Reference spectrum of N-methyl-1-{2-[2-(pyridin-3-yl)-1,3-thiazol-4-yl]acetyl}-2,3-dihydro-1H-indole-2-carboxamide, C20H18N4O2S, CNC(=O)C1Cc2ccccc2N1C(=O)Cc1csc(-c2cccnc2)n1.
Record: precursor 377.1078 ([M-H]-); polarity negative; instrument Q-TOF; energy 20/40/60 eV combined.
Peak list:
68.9805/6(C3HS-) 96.9753/7 116.0505/65(C8H6N-)
118.0662/4(C8H8N-) 144.0457/13(C9H6NO-) 157.0771/3(C10H9N2-)
175.0339/7(C9H7N2S-) 175.0878/86(C10H11N2O-) 201.0130/100(C10H5N2OS-)
201.0674/17(C11H9N2O2-) 320.0871/19(C18H14N3OS-) 377.1080/6(C20H17N4O2S-)
Collision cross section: 200.9
